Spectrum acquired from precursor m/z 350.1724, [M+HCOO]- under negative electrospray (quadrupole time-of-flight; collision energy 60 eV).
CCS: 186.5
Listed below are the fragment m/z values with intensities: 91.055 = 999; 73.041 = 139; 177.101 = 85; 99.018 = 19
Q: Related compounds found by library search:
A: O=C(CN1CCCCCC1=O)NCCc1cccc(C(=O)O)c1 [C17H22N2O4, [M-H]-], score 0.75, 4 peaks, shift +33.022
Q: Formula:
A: C16H23N3O3
Q: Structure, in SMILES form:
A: O=C(CNC(=O)NCC1CCCO1)NCCc1ccccc1
Q: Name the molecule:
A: 2-({[(oxolan-2-yl)methyl]carbamoyl}amino)-N-(2-phenylethyl)acetamide
